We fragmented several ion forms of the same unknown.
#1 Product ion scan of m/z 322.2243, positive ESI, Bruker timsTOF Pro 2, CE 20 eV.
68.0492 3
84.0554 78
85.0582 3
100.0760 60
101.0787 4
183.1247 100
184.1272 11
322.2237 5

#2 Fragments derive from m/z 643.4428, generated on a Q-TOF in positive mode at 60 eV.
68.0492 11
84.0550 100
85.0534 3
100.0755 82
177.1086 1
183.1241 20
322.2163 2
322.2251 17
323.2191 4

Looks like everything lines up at 321.2170 from 322.2243 as [M+H]+; 321.2178 from 643.4428 as [2M+H]+ neutral.
- Formula: C16H27N5O2
- Product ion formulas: from the [2M+H]+ precursor, 322.2251 C16H28N5O2+; 183.1241 C8H15N4O+; 100.0755 C5H10NO+; 84.0550 C3H6N3+; 68.0492 C4H6N+
- Deduced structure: COC1CC(c2nncn2C)N(C(=O)NC(C)C2CCCC2)C1
